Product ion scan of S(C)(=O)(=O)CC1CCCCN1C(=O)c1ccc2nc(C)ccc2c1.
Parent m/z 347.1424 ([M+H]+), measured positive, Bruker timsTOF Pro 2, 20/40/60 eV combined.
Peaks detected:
143.0737 6 C10H9N+
156.0817 7
157.0896 57
170.0777 15
184.1130 5
239.1554 6 C16H19N2+
267.1501 7 C17H19N2O+
347.1444 100 C18H23N2O3S+
CCS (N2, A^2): 183.4
